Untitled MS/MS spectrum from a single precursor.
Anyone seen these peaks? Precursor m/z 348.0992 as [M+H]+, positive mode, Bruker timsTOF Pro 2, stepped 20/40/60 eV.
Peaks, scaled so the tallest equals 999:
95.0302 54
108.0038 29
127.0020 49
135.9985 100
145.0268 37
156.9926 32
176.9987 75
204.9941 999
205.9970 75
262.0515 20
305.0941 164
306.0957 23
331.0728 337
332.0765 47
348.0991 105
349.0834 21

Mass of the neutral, [M+H]+ basis: 348.0992 - 1.0073 = 347.0919 Da
Of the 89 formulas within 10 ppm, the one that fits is C14H16F3N3O2S (+1.1 ppm, RDBE 7).
Explaining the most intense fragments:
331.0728 C14H14F3N2O2S+, loss of ammonia (H3N)
305.0941 C13H16F3N2OS+, loss of isocyanic acid (CHNO)
204.9941 C8H4F3OS+, loss of C6H13N3O
176.9987 C7H4F3S+, loss of C7H13N3O2
Hence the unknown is c1cc(SC(F)(F)F)ccc1C(=O)N1CCCN(C(N)=O)CC1, corresponding to C14H16F3N3O2S.
